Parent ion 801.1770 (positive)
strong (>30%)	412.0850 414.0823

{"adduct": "[2M+Na]+", "formula": "C19H17ClFN3O3", "instrument": "Bruker timsTOF Pro 2", "collision_energy": "stepped 20/40/60 eV", "ccs": "283.2"}
